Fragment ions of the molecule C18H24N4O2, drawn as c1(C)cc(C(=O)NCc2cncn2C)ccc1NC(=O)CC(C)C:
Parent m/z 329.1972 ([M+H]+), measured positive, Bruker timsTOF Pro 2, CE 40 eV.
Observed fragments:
m/z	relative abundance
83.0608	13.8
95.0608	100.0
106.0655	2.8
134.0603	59.5
135.0446	2.9
218.1183	8.6
229.1244	5.7
245.1399	8.8
255.1240	2.8
311.1869	14.7
329.1974	24.9
